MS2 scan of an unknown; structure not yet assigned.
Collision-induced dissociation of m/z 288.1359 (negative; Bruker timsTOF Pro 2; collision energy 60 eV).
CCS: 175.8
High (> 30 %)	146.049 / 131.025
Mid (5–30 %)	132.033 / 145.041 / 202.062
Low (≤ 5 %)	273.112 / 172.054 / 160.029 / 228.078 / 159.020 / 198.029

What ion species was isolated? [M-H]-
Exact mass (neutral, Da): 289.1426
Which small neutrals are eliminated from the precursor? CH3 (a methyl radical) to 273.112
Deduce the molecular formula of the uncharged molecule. C15H19N3O3
What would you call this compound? 5-[(2R,6S)-2,6-dimethylmorpholine-4-carbonyl]-1-methyl-2,3-dihydro-1H-1,3-benzodiazol-2-one
Elucidated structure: CC1CN(C(=O)c2ccc3c(c2)[nH]c(=O)n3C)CC(C)O1
